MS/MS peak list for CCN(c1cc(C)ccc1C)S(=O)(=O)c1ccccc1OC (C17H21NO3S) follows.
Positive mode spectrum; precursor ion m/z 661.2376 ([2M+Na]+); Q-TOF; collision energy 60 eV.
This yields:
strong (>30%): 342.1137
medium (5-30%): 148.1139 195.0097
weak (<5%): 130.0398 171.1034
Ion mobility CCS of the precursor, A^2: 235.8
